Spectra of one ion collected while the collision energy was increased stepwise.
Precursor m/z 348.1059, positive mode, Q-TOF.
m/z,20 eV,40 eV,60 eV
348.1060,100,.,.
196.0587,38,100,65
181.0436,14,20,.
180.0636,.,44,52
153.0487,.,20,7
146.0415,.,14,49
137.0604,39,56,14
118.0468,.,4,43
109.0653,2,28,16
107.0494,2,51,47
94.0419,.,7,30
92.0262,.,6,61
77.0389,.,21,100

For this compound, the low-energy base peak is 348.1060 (C15H17F3NO5+) and the high-energy base peak is 77.0389 (C6H5+).
Adduct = [M+H]+
Formula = C15H16F3NO5
Smiles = COc1cccc(OCC(=O)N2CCC(C(=O)O)(C(F)(F)F)C2)c1
